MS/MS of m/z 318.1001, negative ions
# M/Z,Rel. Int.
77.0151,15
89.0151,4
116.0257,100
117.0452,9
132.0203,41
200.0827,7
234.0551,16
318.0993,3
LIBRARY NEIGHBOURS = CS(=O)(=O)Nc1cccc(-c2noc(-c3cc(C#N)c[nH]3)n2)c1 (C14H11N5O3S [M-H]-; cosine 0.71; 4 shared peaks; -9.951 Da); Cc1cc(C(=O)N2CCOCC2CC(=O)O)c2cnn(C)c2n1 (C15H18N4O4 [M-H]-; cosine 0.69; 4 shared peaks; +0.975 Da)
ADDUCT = [M-H]-
NEUTRAL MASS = 319.1069
CANDIDATE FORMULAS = C17H13N5O2 (+1.4 ppm), C7H19F2N7OS2 (+4.1 ppm), C14H19F2NO3S (+6.3 ppm), C11H24Cl2FN3S (+6.8 ppm); 53 CHNOPSFCl formulas within 10 ppm
FORMULA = C17H13N5O2
SMILES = N#Cc1c[nH]c(-c2nc(-c3ccc(C(=O)NC4CC4)cc3)no2)c1
INSTRUMENT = Bruker timsTOF Pro 2
COLLISION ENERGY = 40 eV
CCS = 184.2
